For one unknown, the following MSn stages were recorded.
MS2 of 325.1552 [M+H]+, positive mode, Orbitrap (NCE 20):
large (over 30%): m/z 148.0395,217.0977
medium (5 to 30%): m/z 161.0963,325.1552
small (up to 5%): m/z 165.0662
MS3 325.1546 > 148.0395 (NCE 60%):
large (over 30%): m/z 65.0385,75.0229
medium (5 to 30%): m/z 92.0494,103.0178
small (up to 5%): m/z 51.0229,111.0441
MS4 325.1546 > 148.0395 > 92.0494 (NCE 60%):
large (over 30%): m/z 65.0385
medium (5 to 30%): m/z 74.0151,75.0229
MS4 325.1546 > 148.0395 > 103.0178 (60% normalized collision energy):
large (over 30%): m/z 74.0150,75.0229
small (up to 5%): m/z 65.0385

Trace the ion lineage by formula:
C19H21N2O3+ -(C11H15NO)-> C8H6NO2+ -(C2O2)-> C6H6N+
C19H21N2O3+ -(C11H15NO)-> C8H6NO2+ -(CH3NO)-> C7H3O+
1. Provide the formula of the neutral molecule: C19H20N2O3
2. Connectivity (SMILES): COc1ccccc1C1CCCN1C(=O)c1cccc(C(N)=O)c1
